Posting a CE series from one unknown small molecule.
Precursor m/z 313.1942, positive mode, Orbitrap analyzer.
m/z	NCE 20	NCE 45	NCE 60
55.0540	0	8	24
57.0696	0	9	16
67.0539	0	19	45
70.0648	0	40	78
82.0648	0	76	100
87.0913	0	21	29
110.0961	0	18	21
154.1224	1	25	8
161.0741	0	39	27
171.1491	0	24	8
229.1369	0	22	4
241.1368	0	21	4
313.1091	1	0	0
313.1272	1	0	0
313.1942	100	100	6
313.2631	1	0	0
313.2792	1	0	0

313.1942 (C16H29N2O2S+) is most intense at low collision energy but is overtaken by 82.0648 (C5H8N+) at high collision energy.
Q: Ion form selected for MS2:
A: [M+H]+
Q: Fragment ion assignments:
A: 241.1368 C12H21N2OS+; 229.1369 C11H21N2OS+; 171.1491 C9H19N2O+; 161.0741 C6H13N2OS+; 154.1224 C9H16NO+; 110.0961 C7H12N+; 87.0913 C4H11N2+; 82.0648 C5H8N+
Q: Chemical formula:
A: C16H28N2O2S
Q: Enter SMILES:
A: O=C(CSC1CCCC1)NC1CCN(C2CCOCC2)C1
